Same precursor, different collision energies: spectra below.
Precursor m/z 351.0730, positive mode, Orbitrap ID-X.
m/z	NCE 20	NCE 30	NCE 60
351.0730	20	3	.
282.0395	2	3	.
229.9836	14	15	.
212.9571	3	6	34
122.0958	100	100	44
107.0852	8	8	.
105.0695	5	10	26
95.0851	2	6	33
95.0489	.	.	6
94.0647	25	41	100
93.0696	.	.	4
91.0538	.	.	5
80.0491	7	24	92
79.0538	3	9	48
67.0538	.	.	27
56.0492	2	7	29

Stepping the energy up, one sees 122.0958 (C8H12N+) lose its lead to 94.0647 (C6H8N+).
Q: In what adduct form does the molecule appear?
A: [M+H]+
Q: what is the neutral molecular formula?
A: C17H16ClFN2OS
Q: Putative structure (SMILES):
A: O=C(NN=CC1CC2CCC1C2)c1sc2cc(F)ccc2c1Cl
